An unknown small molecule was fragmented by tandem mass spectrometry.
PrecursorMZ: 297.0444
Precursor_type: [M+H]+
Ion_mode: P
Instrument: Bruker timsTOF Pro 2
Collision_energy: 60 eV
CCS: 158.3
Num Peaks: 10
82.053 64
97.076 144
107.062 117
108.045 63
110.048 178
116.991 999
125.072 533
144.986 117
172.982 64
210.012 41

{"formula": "C13H10ClFN2O3", "smiles": "Cn1cccc(NC(=O)c2cc(F)cc(Cl)c2O)c1=O", "name": "3-chloro-5-fluoro-2-hydroxy-N-(1-methyl-2-oxo-1,2-dihydropyridin-3-yl)benzamide"}
